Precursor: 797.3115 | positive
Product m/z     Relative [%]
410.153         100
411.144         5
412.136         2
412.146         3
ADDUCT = [2M+Na]+
FORMULA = C20H25N3O3S
PRECURSOR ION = C40H50N6NaO6S2+
INSTRUMENT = Bruker timsTOF Pro 2
COLLISION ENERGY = 60 eV
CCS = 276.6
